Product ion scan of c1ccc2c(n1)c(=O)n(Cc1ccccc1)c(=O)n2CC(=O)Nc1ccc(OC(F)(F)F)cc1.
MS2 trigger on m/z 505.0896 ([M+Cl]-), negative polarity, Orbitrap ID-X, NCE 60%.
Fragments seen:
1) 252.077 999
2) 201.017 542
3) 292.072 332
4) 176.032 148
5) 84.990 142
6) 133.040 101
7) 266.093 55
8) 119.024 51
